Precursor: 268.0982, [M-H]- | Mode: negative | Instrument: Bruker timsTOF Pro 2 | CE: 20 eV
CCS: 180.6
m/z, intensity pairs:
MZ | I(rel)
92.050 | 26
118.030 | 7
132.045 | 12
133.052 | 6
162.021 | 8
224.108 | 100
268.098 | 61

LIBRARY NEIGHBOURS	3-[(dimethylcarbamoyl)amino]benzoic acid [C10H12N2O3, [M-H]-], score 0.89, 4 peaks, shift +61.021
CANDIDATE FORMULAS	C16H15NO3 (+1.1 ppm), C9H15N7OS (-1.5 ppm), C9H12FN7O2 (+6.8 ppm); 22 CHNOPSFCl formulas within 10 ppm
FORMULA	C16H15NO3
PRECURSOR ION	C16H14NO3-
FRAGMENTS	224.108 C15H14NO-, 162.021 C8H4NO3-, 132.045 C8H6NO-, 118.030 C7H4NO-, 92.050 C6H6N-
NEUTRAL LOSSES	CO2 (carbon dioxide) to 224.108
SMILES	Cc1ccc(CC(=O)Nc2ccc(C(=O)O)cc2)cc1
